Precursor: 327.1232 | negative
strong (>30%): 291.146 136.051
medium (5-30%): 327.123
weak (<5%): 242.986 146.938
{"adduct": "[M+Cl]-", "formula": "C14H20N4O3", "neutral_losses": "ClH (hydrogen chloride) to 291.146", "name": "5-{[(2,2-dimethyloxan-4-yl)carbamoyl]amino}pyridine-2-carboxamide", "smiles": "CC1(C)CC(NC(=O)Nc2ccc(C(N)=O)nc2)CCO1", "instrument": "Orbitrap ID-X", "collision_energy": "NCE 20%"}
